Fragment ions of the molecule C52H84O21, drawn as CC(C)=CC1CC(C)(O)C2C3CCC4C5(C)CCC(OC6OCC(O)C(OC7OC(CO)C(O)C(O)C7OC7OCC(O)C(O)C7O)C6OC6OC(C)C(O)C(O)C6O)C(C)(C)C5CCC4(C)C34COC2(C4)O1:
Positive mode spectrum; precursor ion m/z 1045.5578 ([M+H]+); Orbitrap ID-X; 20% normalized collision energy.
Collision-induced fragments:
455.351 100 C30H47O3+
437.341 27 C30H45O2+
391.284 15
315.232 9 C21H31O2+
309.118 10 C12H21O9+
279.108 48 C11H19O8+
247.169 13 C16H23O2+
243.086 20
225.076 25
147.065 24 C6H11O4+
129.054 38 C6H9O3+
123.117 46
115.039 26 C5H7O3+
111.044 26 C6H7O2+
97.028 23 C5H5O2+
85.028 26 C4H5O2+
